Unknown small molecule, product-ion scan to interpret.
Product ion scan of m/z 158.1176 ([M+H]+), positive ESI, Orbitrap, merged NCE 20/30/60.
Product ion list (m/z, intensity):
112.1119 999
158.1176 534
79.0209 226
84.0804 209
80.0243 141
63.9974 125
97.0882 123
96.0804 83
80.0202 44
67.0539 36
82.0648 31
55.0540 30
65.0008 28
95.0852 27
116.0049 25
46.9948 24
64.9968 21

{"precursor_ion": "C8H16NO2+", "fragments": "112.1119 C7H14N+, 97.0882 C6H11N+, 96.0804 C6H10N+, 84.0804 C5H10N+, 82.0648 C5H8N+, 67.0539 C5H7+, 55.0540 C4H7+", "diagnostic_ions": "84.0804 = tetrahydropyridinium (piperidine type)", "formula": "C8H15NO2", "groups": "carboxylic acid; secondary amine; piperidine", "smiles": "C1(C)(C)CCCNC1C(=O)O"}
